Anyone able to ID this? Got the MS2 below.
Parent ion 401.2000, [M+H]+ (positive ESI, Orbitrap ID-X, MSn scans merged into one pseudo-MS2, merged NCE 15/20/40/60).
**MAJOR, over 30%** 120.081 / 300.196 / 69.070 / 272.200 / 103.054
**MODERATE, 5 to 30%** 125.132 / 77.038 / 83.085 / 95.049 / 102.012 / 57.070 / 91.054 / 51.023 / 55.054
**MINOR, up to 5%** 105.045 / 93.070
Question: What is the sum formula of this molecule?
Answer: C21H28N4O2S
Question: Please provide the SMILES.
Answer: CC(C)C1CCC(C(=O)NC(Cc2ccccc2)C(=O)Nc2nncs2)CC1
